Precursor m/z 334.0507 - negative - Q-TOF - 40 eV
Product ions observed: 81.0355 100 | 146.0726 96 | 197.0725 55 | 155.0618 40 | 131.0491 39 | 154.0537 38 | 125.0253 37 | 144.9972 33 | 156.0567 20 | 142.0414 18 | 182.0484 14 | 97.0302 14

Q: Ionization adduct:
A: [M-H]-
Q: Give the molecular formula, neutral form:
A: C14H13N3O5S
Q: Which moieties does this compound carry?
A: carboxylic acid, aniline nitrogen, nitrile, sulfonamide, benzene ring, furan
Q: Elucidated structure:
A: c1c(C(=O)O)oc(C)c1S(=O)(=O)Nc1cc(C#N)ccc1NC
Q: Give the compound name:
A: 4-{[5-cyano-2-(methylamino)phenyl]sulfamoyl}-5-methylfuran-2-carboxylic acid
